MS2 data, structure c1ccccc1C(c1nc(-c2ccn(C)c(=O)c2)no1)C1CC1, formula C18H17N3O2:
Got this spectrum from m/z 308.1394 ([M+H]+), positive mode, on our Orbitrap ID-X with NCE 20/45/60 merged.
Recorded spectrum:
308.1393 100 C18H18N3O2+
135.0551 62
151.0501 56
91.0540 11 C7H7+
131.0854 8 C10H11+
163.0989 3
109.0521 2 C6H7NO+
116.0618 2 C9H8+
